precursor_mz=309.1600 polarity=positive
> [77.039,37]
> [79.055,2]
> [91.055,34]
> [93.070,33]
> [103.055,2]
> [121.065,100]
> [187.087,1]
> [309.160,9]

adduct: [M+H]+
formula: C19H20N2O2
fragments: 121.065 C8H9O+; 93.070 C7H9+; 91.055 C7H7+; 77.039 C6H5+
diagnostic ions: 91.055 = benzyl/tropylium; 77.039 = phenyl
smiles: c1ccc(C2CN(Cc3ccc(CO)cc3)CCO2)cc1C#N
instrument: Bruker timsTOF Pro 2
collision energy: stepped 20/40/60 eV
ccs: 184.8
